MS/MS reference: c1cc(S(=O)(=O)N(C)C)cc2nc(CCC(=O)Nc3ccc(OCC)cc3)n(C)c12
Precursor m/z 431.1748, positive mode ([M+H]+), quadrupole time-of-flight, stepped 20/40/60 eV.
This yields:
294.092 [100]
431.176 [48]
186.080 [42]
145.077 [7]
161.072 [7]
158.085 [5]
174.092 [5]
144.069 [4]
209.039 [4]
413.166 [3]
252.081 [2]
266.097 [2]
146.061 [2]
CCS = 215.8
